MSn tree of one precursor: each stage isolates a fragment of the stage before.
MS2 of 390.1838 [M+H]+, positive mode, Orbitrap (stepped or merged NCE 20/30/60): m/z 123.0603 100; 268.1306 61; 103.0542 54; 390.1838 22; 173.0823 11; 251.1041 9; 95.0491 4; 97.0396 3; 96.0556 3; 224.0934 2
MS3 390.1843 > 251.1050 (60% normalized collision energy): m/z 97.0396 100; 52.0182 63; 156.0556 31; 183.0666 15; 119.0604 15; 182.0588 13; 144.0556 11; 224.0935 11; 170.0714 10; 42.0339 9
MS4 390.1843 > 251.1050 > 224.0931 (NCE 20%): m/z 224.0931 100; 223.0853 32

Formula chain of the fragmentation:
C21H21FN7+ -(C8H10FN)-> C13H11N6+ -(CHN)-> C12H10N5+
1. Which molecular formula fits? C21H20FN7
2. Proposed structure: N(c1cc(-c2cnn(C)c2)cc(Nc2cnccn2)n1)C(C)c1ccc(F)cc1
3. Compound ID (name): ilginatinib
